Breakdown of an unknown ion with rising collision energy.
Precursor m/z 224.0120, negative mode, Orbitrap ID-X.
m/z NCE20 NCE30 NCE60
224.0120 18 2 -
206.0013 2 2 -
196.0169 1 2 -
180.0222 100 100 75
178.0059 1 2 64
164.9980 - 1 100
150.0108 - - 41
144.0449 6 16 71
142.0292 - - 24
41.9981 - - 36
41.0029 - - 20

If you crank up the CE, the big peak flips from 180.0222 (C9H7ClNO-) to 164.9980 (C8H4ClNO-).
Adduct: [M-H]-
Fragments: 180.0222 C9H7ClNO-, 178.0059 C9H5ClNO-, 164.9980 C8H4ClNO-, 150.0108 C8H5ClN-, 144.0449 C9H6NO-, 142.0292 C9H4NO-, 41.9981 CNO-, 41.0029 C2HO-
Formula: C10H8ClNO3
Smiles: O=C(O)CC1C(=O)Nc2ccc(Cl)cc21
